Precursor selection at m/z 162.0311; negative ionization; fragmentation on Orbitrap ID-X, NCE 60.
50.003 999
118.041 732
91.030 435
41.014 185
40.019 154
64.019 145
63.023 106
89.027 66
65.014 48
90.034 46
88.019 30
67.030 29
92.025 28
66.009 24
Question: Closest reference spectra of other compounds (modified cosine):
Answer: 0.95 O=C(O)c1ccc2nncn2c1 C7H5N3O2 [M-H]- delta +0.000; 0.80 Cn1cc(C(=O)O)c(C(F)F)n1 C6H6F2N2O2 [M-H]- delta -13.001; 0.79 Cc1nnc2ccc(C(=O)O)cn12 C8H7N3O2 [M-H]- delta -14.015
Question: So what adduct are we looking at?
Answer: [M-H]-
Question: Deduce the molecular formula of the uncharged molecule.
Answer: C7H5N3O2
Question: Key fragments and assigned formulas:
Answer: 118.041 C6H4N3-
Question: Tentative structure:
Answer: c1(C(=O)O)cccc2nncn12
Question: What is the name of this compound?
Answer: [1,2,4]TRIAZOLO[4,3-A]PYRIDINE-5-CARBOXYLIC ACID
